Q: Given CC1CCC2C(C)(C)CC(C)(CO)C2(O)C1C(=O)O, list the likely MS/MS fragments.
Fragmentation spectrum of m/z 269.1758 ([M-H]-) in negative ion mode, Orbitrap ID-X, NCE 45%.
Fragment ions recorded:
151.1126 14
179.1437 59
195.1748 14
239.1643 100
269.1745 3
